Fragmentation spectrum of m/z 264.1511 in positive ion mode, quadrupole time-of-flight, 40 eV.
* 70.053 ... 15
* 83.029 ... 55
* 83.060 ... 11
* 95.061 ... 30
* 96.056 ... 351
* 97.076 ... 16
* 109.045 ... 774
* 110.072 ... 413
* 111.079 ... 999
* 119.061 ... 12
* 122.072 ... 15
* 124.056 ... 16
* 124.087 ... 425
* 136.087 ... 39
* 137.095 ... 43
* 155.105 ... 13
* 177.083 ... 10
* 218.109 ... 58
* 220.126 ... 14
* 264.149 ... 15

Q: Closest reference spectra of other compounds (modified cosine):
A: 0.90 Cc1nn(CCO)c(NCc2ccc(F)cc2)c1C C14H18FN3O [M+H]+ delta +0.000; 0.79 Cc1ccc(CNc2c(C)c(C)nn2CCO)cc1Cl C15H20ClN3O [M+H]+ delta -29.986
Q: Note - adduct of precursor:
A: [M+H]+
Q: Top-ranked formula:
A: C14H18FN3O
Q: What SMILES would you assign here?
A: Cc1nn(CCO)c(NCc2cccc(F)c2)c1C
Q: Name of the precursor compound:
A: 2-(5-{[(3-fluorophenyl)methyl]amino}-3,4-dimethyl-1H-pyrazol-1-yl)ethan-1-ol
